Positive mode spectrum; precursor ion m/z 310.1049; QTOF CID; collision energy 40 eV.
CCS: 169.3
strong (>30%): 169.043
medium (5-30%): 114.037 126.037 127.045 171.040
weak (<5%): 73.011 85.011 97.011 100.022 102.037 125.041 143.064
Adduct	[M+H]+
Formula	C14H19N3OS2
Smiles	Cc1nc(C)c(CNC(=O)NC(C)Cc2ccsc2)s1
